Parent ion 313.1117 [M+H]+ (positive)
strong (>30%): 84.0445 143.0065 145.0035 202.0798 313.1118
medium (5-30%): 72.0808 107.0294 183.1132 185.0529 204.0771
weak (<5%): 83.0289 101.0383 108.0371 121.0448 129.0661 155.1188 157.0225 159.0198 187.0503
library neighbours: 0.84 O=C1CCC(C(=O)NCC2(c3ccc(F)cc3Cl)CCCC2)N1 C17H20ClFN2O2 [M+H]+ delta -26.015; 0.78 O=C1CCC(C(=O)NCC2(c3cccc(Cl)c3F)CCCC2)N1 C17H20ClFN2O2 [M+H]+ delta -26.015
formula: C15H18ClFN2O2
fragments: 202.0798 C10H14ClFN+; 185.0529 C10H11ClF+; 183.1132 C9H15N2O2+; 84.0445 C4H6NO+; 72.0808 C4H10N+
rdbe: 7
groups: amide; lactam; benzene ring; aryl fluoride; aryl chloride
smiles: CC(C)(CNC(=O)C1CCC(=O)N1)c1c(F)cccc1Cl
instrument: Bruker timsTOF Pro 2
collision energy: 20/40/60 eV combined
ccs: 169.6
